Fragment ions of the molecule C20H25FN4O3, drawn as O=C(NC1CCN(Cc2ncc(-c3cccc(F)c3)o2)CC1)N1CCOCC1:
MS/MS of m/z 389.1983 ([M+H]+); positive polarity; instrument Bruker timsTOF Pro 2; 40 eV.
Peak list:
# ProductMz	Relative
88.0758	5
114.0553	27
121.0452	40
139.0871	98
176.0512	100
183.1134	42
226.1551	9
302.1302	6
CCS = 197.0
